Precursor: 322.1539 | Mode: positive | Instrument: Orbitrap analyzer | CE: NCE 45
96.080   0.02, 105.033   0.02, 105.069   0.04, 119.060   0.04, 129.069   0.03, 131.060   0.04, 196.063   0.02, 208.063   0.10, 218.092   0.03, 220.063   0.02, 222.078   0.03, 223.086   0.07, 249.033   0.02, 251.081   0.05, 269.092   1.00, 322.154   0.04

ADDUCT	[M+H]+
FORMULA	C19H19N3O2
FRAGMENTS	251.081 C15H11N2O2+, 223.086 C14H11N2O+, 222.078 C14H10N2O+, 208.063 C13H8N2O+, 119.060 C7H7N2+
NEUTRAL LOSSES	C4H9N (pyrrolidine) to 251.081
NAME	1-[3-(4-METHOXYPHENYL)IMIDAZO[1,2-A]PYRIDINE-2-CARBONYL]PYRROLIDINE
SMILES	COc1ccc(-c2c(C(=O)N3CCCC3)nc3ccccn23)cc1
